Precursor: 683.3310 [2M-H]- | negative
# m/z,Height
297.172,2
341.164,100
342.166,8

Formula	C18H22N4O3
Fragments	341.164 C18H21N4O3-
Rdbe	10
Groups	carboxylic acid; amide; aniline nitrogen; benzene ring; piperazine; pyrazole
Smiles	Cc1ccc(N2CCN(C(=O)c3cc(C(=O)O)nn3C)CC2)c(C)c1
Instrument	Bruker timsTOF Pro 2
Collision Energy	20 eV
Ccs	273.0
